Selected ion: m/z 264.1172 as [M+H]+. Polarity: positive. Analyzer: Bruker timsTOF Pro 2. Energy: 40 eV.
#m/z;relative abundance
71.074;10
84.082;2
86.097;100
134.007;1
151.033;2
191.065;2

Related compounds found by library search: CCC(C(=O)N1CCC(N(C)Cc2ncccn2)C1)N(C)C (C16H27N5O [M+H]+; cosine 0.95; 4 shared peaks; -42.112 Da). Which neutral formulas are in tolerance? C13H17N3OS (+2.6 ppm), C10H15F6N (-3.6 ppm), C18H14FN (-4.2 ppm), C10H15F2N3O3 (+6.7 ppm); 18 CHNOPSFCl formulas within 10 ppm. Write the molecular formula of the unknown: C13H17N3OS. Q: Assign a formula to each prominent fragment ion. 86.097 C5H12N+; 71.074 C4H9N+. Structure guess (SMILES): CCC(C(=O)Nc1nccc2sccc12)N(C)C.
